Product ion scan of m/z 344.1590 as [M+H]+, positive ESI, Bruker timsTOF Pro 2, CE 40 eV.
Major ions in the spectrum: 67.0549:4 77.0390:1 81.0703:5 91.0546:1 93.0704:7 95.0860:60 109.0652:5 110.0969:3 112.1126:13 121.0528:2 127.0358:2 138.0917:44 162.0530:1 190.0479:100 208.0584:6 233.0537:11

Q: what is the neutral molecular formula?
C16H20F3N3O2
Best-matching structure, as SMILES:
O=C(NCc1cccc(OCC(F)(F)F)n1)N1CCC2CCCC21
